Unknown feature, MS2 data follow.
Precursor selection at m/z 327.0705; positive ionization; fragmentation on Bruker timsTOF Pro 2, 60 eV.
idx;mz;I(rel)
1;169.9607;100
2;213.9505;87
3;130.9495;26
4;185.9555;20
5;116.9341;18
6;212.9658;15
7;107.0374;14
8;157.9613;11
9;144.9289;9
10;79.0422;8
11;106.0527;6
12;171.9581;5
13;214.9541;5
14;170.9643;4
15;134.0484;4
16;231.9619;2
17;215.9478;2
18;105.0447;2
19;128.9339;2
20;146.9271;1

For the [M+H]+ case the neutral comes to 327.0705 - 1.0073 = 326.0632 Da.
The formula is C14H19BrN2O2 (+0.7 ppm, RDBE 6).
Main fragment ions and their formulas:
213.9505 C7H5BrNO2+, loss of C7H15N
212.9658 C7H6BrN2O+, loss of C7H14O
185.9555 C6H5BrNO+, loss of C8H15NO
169.9607 C6H5BrN+, loss of C8H15NO2
157.9613 C5H5BrN+, loss of C9H15NO2
134.0484 C7H6N2O+, loss of C7H14BrO
107.0374 C6H5NO+, loss of C8H15BrNO
106.0527 C6H6N2+, loss of C8H14BrO2
79.0422 C5H5N+, loss of C9H15BrNO2
The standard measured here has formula C14H19BrN2O2 and structure Brc1cn(C)cc(C(=O)NC2CCCCCC2)c1=O.
